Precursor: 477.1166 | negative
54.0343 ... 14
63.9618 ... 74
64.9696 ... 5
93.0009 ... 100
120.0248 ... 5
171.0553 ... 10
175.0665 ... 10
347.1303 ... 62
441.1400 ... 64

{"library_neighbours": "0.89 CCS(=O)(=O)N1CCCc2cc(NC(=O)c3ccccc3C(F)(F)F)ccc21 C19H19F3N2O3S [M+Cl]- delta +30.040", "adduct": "[M+Cl]-", "formula": "C22H23FN4O3S", "fragments": "441.1400 C22H22FN4O3S-; 93.0009 C2H5O2S-; 63.9618 O2S-", "rdbe": "13", "smiles": "CCS(=O)(=O)N1CCCc2cc(NC(=O)c3cc(-c4ccc(F)cc4)nn3C)ccc21", "instrument": "Orbitrap ID-X", "collision_energy": "merged NCE 15/20/60"}
